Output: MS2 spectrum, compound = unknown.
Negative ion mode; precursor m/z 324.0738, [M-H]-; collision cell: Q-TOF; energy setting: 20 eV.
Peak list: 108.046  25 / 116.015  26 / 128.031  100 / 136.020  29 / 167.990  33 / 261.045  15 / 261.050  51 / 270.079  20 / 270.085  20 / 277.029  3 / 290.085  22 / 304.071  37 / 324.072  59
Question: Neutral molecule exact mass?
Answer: 325.0809
Question: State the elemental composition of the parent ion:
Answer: C13H12F2N5OS-
Question: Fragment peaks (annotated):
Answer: 136.020 C7H3FNO-; 128.031 C6H4F2N-; 116.015 C7H2NO-
Question: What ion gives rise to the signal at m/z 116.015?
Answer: C7H2NO-
Question: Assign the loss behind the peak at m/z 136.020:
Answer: C6H9FN4S
Question: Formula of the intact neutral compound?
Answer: C13H13F2N5OS
Question: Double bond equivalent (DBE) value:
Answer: 9
Question: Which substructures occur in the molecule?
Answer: amide, thioether, benzene ring, aryl fluoride
Question: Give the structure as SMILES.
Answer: O=C(CSCc1nnnn1C1CC1)Nc1ccc(F)cc1F
